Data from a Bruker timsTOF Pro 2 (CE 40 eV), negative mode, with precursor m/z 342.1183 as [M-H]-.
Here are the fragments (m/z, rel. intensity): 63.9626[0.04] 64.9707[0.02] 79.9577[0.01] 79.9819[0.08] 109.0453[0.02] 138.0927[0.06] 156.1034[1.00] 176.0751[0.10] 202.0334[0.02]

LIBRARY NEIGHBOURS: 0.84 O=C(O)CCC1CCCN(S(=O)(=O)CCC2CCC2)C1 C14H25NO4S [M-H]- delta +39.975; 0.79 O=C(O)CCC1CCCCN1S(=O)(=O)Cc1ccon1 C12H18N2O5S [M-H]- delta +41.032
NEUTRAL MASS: 343.1254
CANDIDATE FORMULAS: C16H22FNO4S (+0.6 ppm), C10H26N5O2PS2 (-2.8 ppm), C19H21NO3S (+4.0 ppm); 57 CHNOPSFCl formulas within 10 ppm
FORMULA: C16H22FNO4S
PRECURSOR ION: C16H21FNO4S-
RDBE: 6
GROUPS: carboxylic acid; sulfonamide; benzene ring; aryl fluoride
SMILES: Cc1cc(F)ccc1CS(=O)(=O)NC1CCCCC1CC(=O)O
